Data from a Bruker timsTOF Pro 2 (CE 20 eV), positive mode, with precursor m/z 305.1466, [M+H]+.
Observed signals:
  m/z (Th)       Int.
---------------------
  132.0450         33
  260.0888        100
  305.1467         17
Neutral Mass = 304.1387
Formula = C17H18F2N2O
Neutral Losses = C2H7N (dimethylamine or ethylamine) to 260.0888
Smiles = CCNCc1ccccc1NC(=O)c1cc(F)c(C)cc1F
